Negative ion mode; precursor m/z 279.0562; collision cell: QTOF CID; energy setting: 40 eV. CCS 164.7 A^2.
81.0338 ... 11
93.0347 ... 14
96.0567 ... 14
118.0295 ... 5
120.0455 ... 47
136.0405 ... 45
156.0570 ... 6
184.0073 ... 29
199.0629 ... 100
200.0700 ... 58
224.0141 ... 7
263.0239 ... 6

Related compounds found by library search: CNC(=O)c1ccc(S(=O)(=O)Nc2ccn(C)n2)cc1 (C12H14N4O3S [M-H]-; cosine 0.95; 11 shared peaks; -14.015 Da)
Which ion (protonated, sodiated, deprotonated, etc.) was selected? [M-H]-
So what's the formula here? C11H12N4O3S
Top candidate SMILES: Cn1ccc(NS(=O)(=O)c2ccc(C(N)=O)cc2)n1
Identify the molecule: 4-[(1-methyl-1H-pyrazol-3-yl)sulfamoyl]benzamide
